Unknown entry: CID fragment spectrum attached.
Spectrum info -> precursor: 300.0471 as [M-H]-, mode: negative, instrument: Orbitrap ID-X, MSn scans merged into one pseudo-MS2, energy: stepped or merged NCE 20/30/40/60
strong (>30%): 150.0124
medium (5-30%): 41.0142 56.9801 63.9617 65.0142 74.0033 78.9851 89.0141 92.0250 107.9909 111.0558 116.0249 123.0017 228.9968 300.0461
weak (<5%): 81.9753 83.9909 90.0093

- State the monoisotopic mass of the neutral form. 301.0555
- Formula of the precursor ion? C11H14N3O3S2-
- Main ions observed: 150.0124 C6H4N3S-, 111.0558 C5H7N2O-, 107.9909 C5H2NS-, 78.9851 CH3O2S-, 65.0142 C3HN2-, 63.9617 O2S-, 41.0142 CHN2-
- Note: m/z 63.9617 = O2S-
- Name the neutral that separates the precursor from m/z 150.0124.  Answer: C5H10O3S
- From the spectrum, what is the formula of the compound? C11H15N3O3S2
- Ring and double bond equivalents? 6
- Groups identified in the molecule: sulfonamide, thiophene
- Any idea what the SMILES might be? c1(C)sc(-c2nnc(C(C)C)o2)cc1NS(C)(=O)=O
- Which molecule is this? N-{2-METHYL-5-[5-(PROPAN-2-YL)-1,3,4-OXADIAZOL-2-YL]THIOPHEN-3-YL}METHANESULFONAMIDE
